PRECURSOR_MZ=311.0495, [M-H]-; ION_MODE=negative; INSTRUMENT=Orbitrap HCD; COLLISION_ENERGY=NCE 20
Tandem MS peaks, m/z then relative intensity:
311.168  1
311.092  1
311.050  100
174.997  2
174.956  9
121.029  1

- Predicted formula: C16H12N2O3S
- Resolved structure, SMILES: c1(C(=O)OC)ccc(C(=O)Nc2ccc3scnc3c2)cc1
